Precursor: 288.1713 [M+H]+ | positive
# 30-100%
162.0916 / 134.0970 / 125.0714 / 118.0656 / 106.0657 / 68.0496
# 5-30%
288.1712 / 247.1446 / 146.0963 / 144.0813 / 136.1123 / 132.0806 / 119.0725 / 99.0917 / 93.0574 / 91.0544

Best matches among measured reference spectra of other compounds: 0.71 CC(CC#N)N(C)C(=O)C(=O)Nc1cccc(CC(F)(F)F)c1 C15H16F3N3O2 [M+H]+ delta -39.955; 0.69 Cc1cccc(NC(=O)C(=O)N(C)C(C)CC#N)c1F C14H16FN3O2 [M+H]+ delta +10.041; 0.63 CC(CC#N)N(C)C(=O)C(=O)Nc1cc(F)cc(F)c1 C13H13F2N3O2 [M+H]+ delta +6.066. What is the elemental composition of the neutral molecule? C16H21N3O2. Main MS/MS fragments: 162.0916 C10H12NO+; 136.1123 C9H14N+; 134.0970 C9H12N+; 125.0714 C6H9N2O+; 118.0656 C8H8N+; 106.0657 C7H8N+; 99.0917 C5H11N2+; 68.0496 C4H6N+. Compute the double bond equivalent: 8. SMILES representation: CCCc1ccccc1NC(=O)C(=O)N(C)C(C)CC#N. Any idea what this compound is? N-(1-cyanopropan-2-yl)-N-methyl-N'-(2-propylphenyl)ethanediamide. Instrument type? Bruker timsTOF Pro 2. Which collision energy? 20/40/60 eV combined. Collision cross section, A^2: 166.1.
